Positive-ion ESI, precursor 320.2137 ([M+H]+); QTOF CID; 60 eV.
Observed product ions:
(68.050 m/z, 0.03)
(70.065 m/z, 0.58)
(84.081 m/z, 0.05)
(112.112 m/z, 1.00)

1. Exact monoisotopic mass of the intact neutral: 319.2060
2. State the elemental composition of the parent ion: C18H27FN3O+
3. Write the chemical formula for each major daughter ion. 112.112 C7H14N+; 84.081 C5H10N+; 70.065 C4H8N+; 68.050 C4H6N+
4. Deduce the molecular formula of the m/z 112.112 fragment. C7H14N+
5. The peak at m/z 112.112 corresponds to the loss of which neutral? C11H13FN2O
6. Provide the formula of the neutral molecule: C18H26FN3O
7. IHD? 7
8. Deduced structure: CCCN1CCCC1C(=O)Nc1cc(F)cc(N2CCCC2)c1
